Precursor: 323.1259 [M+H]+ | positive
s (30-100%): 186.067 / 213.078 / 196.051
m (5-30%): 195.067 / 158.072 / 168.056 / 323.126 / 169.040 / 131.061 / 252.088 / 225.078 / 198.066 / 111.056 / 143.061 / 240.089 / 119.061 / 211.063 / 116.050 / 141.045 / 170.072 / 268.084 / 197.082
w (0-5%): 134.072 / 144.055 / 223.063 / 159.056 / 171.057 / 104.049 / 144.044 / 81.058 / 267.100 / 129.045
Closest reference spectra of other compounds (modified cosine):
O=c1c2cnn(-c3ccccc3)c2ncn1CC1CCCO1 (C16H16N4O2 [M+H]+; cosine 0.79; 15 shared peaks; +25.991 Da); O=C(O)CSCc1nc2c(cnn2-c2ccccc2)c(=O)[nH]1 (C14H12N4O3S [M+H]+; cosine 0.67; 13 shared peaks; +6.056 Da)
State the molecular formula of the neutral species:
C16H14N6O2
Fragment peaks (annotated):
225.078 C12H9N4O+; 213.078 C11H9N4O+; 196.051 C11H6N3O+; 195.067 C11H7N4+; 111.056 C5H7N2O+
Which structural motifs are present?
benzene ring; pyrazole; pyrimidine
Name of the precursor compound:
5-[(5-ethyl-1,2,4-oxadiazol-3-yl)methyl]-1-phenyl-1H,4H,5H-pyrazolo[3,4-d]pyrimidin-4-one
SMILES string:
CCc1nc(Cn2cnc3c(cnn3-c3ccccc3)c2=O)no1
MS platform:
Bruker timsTOF Pro 2
Energy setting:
40 eV
CCS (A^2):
179.9
